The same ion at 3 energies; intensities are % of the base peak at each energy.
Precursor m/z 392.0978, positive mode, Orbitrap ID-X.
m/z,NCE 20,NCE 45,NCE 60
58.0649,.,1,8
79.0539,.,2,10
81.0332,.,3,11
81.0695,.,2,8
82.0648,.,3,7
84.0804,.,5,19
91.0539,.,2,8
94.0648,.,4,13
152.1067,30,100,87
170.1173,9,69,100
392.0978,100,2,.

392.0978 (C19H22NO4S2+) is most intense at low collision energy but is overtaken by 170.1173 (C9H16NO2+) at high collision energy.
{"adduct": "[M]+", "fragments": "170.1173 C9H16NO2+; 152.1067 C9H14NO+; 94.0648 C6H8N+; 84.0804 C5H10N+; 81.0332 C5H5O+", "formula": "C19H22NO4S2+", "class": "Organoheterocyclic compounds > Oxazinanes > Morpholines", "name": "Tiotropium", "smiles": "C[N+]1(C)C2CC(OC(=O)C(O)(c3cccs3)c3cccs3)CC1C1OC12"}
